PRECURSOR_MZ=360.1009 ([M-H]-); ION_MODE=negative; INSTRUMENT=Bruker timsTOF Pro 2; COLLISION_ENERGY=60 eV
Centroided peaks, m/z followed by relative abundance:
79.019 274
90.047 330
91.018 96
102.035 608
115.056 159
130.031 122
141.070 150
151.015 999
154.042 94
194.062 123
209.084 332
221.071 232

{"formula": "C20H15N3O4", "fragments": "194.062 C13H8NO-; 151.015 C6H3N2O3-; 130.031 C8H4NO-; 102.035 C7H4N-; 90.047 C7H6-", "smiles": "O=C(Nc1ccccc1)c1cccc(Cn2nc(-c3ccco3)oc2=O)c1"}
